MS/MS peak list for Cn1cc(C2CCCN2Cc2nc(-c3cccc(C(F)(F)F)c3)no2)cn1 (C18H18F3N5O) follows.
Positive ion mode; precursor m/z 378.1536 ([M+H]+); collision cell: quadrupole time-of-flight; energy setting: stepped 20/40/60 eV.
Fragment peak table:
Strong [over 30%] at m/z 164.119, 135.092, 95.060.
Medium [5 to 30%] at m/z 378.153, 296.101, 133.076, 108.081, 94.065.
